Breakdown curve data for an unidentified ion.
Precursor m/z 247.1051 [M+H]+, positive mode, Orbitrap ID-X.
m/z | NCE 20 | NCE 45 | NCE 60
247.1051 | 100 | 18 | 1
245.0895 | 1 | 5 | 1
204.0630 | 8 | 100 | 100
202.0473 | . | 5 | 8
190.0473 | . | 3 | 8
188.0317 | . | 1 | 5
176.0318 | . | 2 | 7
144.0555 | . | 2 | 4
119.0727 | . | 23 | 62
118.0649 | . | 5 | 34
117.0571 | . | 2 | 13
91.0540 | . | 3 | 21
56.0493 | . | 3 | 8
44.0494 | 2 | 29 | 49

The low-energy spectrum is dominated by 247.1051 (C11H14F3N2O+), the high-energy spectrum by 204.0630 (C9H9F3NO+).
1. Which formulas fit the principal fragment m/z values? 204.0630 C9H9F3NO+, 119.0727 C8H9N+, 118.0649 C8H8N+, 117.0571 C8H7N+, 44.0494 C2H6N+
2. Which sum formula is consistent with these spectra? C11H13F3N2O
3. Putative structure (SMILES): c1cc(OC(F)(F)F)ccc1N1CCNCC1
